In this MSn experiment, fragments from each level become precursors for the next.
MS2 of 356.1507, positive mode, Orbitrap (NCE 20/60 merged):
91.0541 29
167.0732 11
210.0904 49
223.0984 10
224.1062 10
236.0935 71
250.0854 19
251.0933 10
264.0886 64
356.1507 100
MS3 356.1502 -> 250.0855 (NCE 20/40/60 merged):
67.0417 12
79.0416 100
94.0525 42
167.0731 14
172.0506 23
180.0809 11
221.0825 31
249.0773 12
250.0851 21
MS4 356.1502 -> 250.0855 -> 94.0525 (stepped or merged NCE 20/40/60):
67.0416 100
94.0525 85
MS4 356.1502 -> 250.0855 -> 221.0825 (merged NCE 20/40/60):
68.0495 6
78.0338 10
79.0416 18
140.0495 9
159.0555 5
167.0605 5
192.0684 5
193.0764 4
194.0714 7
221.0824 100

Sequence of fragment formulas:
C21H18N5O+ -(C7H8N)-> C14H10N4O+ -(CHO)-> C13H9N4+
Precursor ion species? [M+H]+
Proposed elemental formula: C21H17N5O
SMILES: c1(-c2ccncc2)n[nH]c2cc3c(cc12)CN(Cc1ccccc1)C(=O)N3
